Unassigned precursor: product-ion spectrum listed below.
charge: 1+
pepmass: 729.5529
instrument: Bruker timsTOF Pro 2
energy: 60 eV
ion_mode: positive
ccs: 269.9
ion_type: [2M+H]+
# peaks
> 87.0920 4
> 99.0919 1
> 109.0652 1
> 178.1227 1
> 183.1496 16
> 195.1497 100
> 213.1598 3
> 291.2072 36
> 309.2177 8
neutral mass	364.2726
fragments	291.2072 C17H27N2O2+, 195.1497 C11H19N2O+, 183.1496 C10H19N2O+
formula	C21H36N2O3
smiles	CC(C)(C)OC(=O)C1C(CNC2CCN(C(=O)C3CCCC3)C2)C1(C)C
